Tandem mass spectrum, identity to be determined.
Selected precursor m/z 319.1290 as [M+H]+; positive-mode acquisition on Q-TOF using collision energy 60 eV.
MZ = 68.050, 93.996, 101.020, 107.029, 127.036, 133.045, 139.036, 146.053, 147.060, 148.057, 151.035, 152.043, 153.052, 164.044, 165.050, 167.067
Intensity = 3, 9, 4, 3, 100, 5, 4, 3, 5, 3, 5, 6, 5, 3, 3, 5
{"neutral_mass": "318.1214", "fragments": "167.067 C10H9F2+, 152.043 C9H6F2+, 151.035 C9H5F2+, 127.036 C7H5F2+, 93.996 CH4NO2S+", "formula": "C14H20F2N2O2S", "smiles": "CCN(C)S(=O)(=O)N1CCCC(c2cc(F)ccc2F)C1"}
